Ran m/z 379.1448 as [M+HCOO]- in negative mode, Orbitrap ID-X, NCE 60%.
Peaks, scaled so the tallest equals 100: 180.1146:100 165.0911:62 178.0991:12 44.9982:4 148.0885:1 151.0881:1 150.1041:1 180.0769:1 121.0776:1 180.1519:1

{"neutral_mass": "334.1463", "precursor_ion": "C17H23N4O4S-", "fragments": "180.1146 C9H14N3O-, 178.0991 C9H12N3O-", "formula": "C16H22N4O2S", "rdbe": "8", "groups": "urea; thiophene; pyrazole", "smiles": "CC(NC(=O)Nc1cc(C2CCCOC2)nn1C)c1cccs1"}
